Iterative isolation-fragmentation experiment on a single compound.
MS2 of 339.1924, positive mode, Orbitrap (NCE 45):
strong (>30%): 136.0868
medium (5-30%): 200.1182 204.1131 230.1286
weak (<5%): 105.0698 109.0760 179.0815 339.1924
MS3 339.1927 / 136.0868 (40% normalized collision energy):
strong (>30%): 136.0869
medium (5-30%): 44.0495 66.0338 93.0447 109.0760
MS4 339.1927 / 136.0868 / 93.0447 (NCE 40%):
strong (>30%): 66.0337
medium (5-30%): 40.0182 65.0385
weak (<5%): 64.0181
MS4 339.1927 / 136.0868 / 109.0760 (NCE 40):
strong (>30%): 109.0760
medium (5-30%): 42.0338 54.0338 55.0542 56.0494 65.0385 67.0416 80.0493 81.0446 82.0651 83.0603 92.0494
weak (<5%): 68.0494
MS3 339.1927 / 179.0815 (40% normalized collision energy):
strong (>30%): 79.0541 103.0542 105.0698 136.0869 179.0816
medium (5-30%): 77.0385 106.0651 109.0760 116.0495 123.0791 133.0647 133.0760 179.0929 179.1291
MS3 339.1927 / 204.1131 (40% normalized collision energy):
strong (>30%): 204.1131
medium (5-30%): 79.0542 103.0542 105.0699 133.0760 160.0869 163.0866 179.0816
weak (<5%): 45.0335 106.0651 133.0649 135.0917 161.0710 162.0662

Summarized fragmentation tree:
C18H23N6O+, minus C11H13N3O gives C7H10N3+, minus C2H5N gives C5H5N2+
C18H23N6O+, minus C11H13N3O gives C7H10N3+, minus CHN gives C6H9N2+
C18H23N6O+, minus C7H9N3 gives C11H14N3O+
Adduct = [M+H]+
Formula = C18H22N6O
Smiles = Cc1cncnc1N1CCN(C(=O)c2cc3c(nn2)CCCC3)CC1
